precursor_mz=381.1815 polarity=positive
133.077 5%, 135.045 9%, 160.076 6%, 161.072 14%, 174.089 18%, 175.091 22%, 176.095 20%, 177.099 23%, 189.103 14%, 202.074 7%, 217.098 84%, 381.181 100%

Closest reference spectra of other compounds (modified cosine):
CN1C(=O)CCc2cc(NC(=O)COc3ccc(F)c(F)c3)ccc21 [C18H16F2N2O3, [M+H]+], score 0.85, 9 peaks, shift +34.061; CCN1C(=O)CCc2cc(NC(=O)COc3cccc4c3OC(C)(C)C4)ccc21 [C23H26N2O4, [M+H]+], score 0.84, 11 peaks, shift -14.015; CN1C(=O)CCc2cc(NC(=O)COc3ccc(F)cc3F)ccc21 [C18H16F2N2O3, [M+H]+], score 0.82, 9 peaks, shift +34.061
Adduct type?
[M+H]+
Elemental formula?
C22H24N2O4
Annotated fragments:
217.098 C12H13N2O2+, 202.074 C11H10N2O2+, 189.103 C11H13N2O+, 176.095 C10H12N2O+, 161.072 C9H9N2O+, 160.076 C10H10NO+, 135.045 C8H7O2+, 133.077 C8H9N2+
Top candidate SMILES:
CN1C(=O)CCc2cc(NC(=O)COc3cccc4c3OC(C)(C)C4)ccc21
Instrument:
Bruker timsTOF Pro 2
Energy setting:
20/40/60 eV combined
CCS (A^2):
203.2
